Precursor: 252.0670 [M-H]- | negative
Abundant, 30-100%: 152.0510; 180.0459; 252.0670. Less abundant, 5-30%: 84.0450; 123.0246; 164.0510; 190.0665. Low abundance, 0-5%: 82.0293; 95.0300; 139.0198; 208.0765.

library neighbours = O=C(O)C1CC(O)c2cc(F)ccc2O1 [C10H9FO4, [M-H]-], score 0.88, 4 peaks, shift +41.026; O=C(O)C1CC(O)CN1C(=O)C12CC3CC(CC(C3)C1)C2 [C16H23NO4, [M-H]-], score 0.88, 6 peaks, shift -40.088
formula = C12H12FNO4
groups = carboxylic acid, amide, alcohol, benzene ring, pyrrolidine, aryl fluoride
smiles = O=C(O)C1CC(O)CN1C(=O)c1ccc(F)cc1
instrument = Orbitrap ID-X
collision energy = NCE 20%
